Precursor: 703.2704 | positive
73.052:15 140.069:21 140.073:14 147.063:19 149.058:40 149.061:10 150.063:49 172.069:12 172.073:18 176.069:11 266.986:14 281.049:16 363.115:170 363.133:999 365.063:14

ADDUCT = [2M+Na]+
FORMULA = C19H20N2O4
SMILES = O=C(NCc1ccc2c(c1)OCCO2)N1CCc2ccc(O)cc2C1
INSTRUMENT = Bruker timsTOF Pro 2
COLLISION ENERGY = 60 eV
CCS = 247.6
